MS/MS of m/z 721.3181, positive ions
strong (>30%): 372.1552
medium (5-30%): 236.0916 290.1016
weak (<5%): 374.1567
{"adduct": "[2M+Na]+", "formula": "C18H19N7O", "precursor_ion": "C36H38N14NaO2+", "smiles": "Cc1cnn(CCc2nc(-c3ccc(-n4nc(C)cc4C)nc3)no2)c1", "instrument": "Bruker timsTOF Pro 2", "collision_energy": "40 eV", "ccs": "263.0"}
